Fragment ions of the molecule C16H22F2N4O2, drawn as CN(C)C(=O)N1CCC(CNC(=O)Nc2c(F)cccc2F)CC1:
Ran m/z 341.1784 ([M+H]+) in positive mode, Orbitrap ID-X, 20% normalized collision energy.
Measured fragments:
peak_mz,RelativeIntensity,Ion
72.044,0.08,C3H6NO+
141.102,0.05,C7H13N2O+
167.081,0.17,C8H11N2O2+
212.139,1.00,C10H18N3O2+
296.120,0.20,C14H16F2N3O2+
